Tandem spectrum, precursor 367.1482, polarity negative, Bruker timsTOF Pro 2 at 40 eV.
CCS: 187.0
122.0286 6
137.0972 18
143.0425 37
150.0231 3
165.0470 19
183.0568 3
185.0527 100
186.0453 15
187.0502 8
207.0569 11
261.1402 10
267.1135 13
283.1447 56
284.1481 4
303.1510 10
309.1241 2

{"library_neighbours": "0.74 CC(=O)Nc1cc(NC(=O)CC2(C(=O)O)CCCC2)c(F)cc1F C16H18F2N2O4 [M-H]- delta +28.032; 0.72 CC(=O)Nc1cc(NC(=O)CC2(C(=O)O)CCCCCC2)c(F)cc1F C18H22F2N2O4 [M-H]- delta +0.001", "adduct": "[M-H]-", "neutral_mass": "368.1548", "candidate_formulas": "C10H24ClF3N6O3 (+1.2 ppm), C18H22F2N2O4 (+1.9 ppm), C18H22F6O (-5.5 ppm); 83 CHNOPSFCl formulas within 10 ppm", "formula": "C18H22F2N2O4", "smiles": "CC(=O)Nc1cc(NC(=O)CC2(CC(=O)O)CCCCC2)c(F)cc1F", "name": "2-(1-{[(5-acetamido-2,4-difluorophenyl)carbamoyl]methyl}cyclohexyl)acetic acid"}
